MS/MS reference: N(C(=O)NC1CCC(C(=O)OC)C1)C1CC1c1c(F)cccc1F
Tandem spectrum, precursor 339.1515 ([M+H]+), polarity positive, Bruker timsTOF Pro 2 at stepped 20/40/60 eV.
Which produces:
major (30-100%): [170.078 [C9H10F2N+] 112.076 [C6H10NO+] 144.102 [C7H14NO2+]]
moderate (5-30%): [127.036 [C7H5F2+] 153.052 [C9H7F2+] 138.056 67.055 [C5H7+] 133.045 339.152 [C17H21F2N2O3+] 95.050 [C6H7O+] 135.048 [C8H6FN+] 155.055 [C8H7F2N+]]
minor (0-5%): [127.076 [C7H11O2+] 150.072 [C9H9FN+] 69.071 [C5H9+]]
CCS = 177.5
